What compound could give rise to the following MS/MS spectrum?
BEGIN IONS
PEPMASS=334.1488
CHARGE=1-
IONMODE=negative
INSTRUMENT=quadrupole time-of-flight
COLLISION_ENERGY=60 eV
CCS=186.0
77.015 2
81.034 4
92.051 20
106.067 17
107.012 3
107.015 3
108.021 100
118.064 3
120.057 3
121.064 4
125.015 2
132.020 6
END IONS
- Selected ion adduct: [M-H]-
- Mass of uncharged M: 335.1558
- Exercise: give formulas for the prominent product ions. 108.021 C4H2N3O-, 106.067 C7H8N-, 92.051 C6H6N-
- Fragment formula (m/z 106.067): C7H8N-
- Assign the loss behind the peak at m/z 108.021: C12H16F2N2
- Formula: C16H19F2N5O
- Calc. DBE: 9
- Contained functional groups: aniline nitrogen; urea; benzene ring; piperazine; pyrazole
- Can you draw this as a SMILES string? O=C(Nc1cnn(CC(F)F)c1)N1CCN(c2ccccc2)CC1
- Identify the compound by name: N-[1-(2,2-difluoroethyl)-1H-pyrazol-4-yl]-4-phenylpiperazine-1-carboxamide
